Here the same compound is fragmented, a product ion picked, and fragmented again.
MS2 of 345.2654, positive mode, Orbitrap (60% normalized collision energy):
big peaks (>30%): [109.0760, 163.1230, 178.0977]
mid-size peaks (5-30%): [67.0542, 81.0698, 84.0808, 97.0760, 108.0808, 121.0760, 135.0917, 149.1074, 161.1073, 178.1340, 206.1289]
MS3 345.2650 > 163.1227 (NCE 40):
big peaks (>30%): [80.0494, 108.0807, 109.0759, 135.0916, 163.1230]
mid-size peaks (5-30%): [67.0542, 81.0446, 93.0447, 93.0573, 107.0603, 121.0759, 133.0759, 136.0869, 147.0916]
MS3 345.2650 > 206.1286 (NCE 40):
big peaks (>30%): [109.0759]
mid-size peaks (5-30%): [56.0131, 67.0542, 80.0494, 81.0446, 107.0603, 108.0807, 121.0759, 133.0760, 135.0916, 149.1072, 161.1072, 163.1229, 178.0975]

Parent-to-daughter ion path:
C20H33N4O+ -(C10H18N2O)-> C10H15N2+
C20H33N4O+ -(C9H17N)-> C11H16N3O+
ADDUCT	[M+H]+
FORMULA	C20H32N4O
SMILES	CCn1cc(C2CCN(C(=O)NCCC3=CCCCCC3)CC2)cn1
